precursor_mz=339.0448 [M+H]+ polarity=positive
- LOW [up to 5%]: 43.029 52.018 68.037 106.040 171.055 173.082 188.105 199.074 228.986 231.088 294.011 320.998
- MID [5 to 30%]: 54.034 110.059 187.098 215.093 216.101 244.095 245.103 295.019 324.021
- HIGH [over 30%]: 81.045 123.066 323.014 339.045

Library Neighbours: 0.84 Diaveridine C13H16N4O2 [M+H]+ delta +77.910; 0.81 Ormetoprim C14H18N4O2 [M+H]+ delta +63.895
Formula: C13H15BrN4O2
Rdbe: 8
Smiles: COc1cc(Cc2cnc(N)nc2N)cc(Br)c1OC
Instrument: Orbitrap ID-X, MSn scans merged into one pseudo-MS2
Collision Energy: merged NCE 20/40/45/60
